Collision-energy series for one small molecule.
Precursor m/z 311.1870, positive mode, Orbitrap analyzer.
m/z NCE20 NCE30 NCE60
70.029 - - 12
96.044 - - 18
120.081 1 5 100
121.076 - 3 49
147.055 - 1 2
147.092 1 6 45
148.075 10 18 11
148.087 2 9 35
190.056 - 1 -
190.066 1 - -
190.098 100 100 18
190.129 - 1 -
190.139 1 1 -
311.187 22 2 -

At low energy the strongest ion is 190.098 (C10H12N3O+), but at high energy 120.081 (C8H10N+) outgrows it.
{"adduct": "[M+H]+", "formula": "C18H22N4O", "smiles": "Cc1ccc(N(C)C(=O)N2CCN(c3ccccn3)CC2)cc1"}
